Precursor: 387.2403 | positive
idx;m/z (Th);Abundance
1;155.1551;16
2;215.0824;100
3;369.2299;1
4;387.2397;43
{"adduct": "[M+H]+", "neutral_mass": "386.2318", "formula": "C21H30N4O3", "rdbe": "9", "smiles": "N1(C(=O)c2cnn(-c3ccccc3OC)c2C)CCN(CC(C)(C)O)CC1C", "name": "1-{4-[1-(2-methoxyphenyl)-5-methyl-1H-pyrazole-4-carbonyl]-3-methylpiperazin-1-yl}-2-methylpropan-2-ol", "instrument": "Bruker timsTOF Pro 2", "collision_energy": "20 eV", "ccs": "202.2"}
